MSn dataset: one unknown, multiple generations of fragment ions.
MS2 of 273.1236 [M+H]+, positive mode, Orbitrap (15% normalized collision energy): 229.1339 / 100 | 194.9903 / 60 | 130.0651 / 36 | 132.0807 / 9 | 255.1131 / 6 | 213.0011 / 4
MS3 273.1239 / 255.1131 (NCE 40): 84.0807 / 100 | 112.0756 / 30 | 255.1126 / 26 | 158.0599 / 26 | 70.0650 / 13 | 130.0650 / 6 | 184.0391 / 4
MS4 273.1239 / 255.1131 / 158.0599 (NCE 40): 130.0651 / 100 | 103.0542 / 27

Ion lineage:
C15H17N2O3+, minus H2O gives C15H15N2O2+, minus C5H7NO gives C10H8NO+
{"formula": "C15H16N2O3", "smiles": "O=C(O)c1cn(CC(=O)N2CCCC2)c2ccccc12"}
